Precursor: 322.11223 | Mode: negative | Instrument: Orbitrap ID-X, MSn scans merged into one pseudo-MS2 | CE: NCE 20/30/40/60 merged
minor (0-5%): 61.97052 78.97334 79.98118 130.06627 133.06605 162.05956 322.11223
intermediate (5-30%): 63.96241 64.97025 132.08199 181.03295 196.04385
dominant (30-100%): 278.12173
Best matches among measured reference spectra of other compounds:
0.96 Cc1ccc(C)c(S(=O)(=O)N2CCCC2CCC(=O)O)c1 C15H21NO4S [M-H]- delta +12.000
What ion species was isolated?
[M-H]-
Candidate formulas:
C16H21NO4S (+1.2 ppm), C9H16ClF2N9 (+3.0 ppm), C11H16F3N5O3 (-3.1 ppm), C17H14FN5O (+3.9 ppm), C9H15F6N5O (+4.4 ppm); 22 CHNOPSFCl formulas within 5 ppm
So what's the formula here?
C16H21NO4S
Precursor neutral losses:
CO2 (carbon dioxide) to 278.12173
Resolved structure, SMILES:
C1CCc2cc(S(=O)(=O)N3CCCCC3CC(=O)O)ccc21
